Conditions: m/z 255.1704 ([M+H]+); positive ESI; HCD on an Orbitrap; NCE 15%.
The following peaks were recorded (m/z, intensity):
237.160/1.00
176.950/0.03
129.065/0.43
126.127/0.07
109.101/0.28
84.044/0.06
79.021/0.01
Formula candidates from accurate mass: C13H22N2O3 (+0.3 ppm), C8H23ClN6O (+3.7 ppm), C7H23N6O2P (+4.4 ppm); 5 CHNOPSFCl formulas within 5 ppm
Elemental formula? C13H22N2O3
Annotate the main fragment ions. 237.160 C13H21N2O2+; 129.065 C5H9N2O2+; 126.127 C8H16N+; 109.101 C8H13+; 84.044 C4H6NO+
Substructures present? amide, lactam, alcohol
Write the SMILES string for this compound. CC1CCCC(O)(CNC(=O)C2CCC(=O)N2)C1
